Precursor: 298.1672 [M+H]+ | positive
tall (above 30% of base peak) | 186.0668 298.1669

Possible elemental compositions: C16H19N5O (+3.2 ppm), C10H21F2N5O3 (-4.5 ppm), C11H19F4N5 (+7.6 ppm); 19 CHNOPSFCl formulas within 10 ppm
What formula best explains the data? C16H19N5O
Write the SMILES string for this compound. Cc1cc(-n2cncn2)ccc1C(=O)N1CCC2CNCC21
Instrument: Bruker timsTOF Pro 2
CE: 20 eV
